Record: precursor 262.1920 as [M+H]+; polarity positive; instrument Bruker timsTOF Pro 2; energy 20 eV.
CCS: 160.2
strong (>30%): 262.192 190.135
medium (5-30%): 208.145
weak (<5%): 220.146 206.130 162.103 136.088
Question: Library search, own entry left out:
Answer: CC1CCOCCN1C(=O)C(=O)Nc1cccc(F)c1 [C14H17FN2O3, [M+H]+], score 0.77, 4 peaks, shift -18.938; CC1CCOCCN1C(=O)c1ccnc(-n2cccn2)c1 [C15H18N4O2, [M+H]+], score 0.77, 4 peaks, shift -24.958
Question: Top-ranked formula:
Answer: C15H23N3O
Question: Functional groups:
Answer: piperidine, pyrimidine
Question: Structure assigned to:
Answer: 2-[3-(cyclopropylmethoxy)piperidin-1-yl]-4,6-dimethylpyrimidine
Question: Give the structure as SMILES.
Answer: Cc1cc(C)nc(N2CCCC(OCC3CC3)C2)n1
